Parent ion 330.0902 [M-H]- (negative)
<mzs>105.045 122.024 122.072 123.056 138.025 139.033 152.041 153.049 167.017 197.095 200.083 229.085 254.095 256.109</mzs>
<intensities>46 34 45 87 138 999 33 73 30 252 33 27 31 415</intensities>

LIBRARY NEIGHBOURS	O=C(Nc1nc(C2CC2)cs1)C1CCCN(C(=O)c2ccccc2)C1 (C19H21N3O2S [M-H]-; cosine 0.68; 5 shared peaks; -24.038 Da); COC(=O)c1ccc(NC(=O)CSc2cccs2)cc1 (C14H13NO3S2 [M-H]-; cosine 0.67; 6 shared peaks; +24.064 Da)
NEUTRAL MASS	331.0991
FORMULA	C16H17N3O3S
FRAGMENTS	153.049 C7H9N2S-; 152.041 C7H8N2S-; 139.033 C6H7N2S-; 138.025 C6H6N2S-; 105.045 C6H5N2-
SMILES	COC(=O)c1cccc(NC(=O)CSc2cc(C)nc(C)n2)c1
INSTRUMENT	Orbitrap ID-X
COLLISION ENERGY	NCE 60
